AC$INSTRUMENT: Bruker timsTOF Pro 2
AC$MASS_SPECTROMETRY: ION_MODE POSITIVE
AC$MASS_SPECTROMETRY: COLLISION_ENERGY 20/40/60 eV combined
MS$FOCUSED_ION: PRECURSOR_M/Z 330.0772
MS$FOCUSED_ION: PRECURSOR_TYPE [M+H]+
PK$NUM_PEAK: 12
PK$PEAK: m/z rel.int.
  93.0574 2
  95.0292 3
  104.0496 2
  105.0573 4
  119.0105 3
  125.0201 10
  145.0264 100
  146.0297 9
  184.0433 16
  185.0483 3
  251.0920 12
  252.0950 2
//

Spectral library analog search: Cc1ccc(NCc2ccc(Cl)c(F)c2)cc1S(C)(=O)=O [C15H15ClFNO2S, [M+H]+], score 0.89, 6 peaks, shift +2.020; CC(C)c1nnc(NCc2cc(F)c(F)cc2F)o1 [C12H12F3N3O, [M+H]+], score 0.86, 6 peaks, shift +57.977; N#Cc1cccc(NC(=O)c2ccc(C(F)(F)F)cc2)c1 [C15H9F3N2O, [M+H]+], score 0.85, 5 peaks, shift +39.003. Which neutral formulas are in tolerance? C8H14F2N5O5P (-0.4 ppm), C15H14F3NO2S (+0.6 ppm), C18H16FNS2 (-2.7 ppm), C9H17ClFN5O3S (-7.7 ppm); 79 CHNOPSFCl formulas within 10 ppm. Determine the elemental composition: C15H14F3NO2S. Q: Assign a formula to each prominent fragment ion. 251.0920 C14H12F3N+, 184.0433 C8H10NO2S+, 145.0264 C7H4F3+, 125.0201 C7H3F2+, 105.0573 C7H7N+. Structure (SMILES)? Cc1ccc(NCc2cc(F)c(F)c(F)c2)cc1S(C)(=O)=O.
